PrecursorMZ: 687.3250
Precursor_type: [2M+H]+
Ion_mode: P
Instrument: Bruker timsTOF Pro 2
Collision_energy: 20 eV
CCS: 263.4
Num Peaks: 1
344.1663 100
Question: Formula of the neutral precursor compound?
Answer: C20H22FNO3
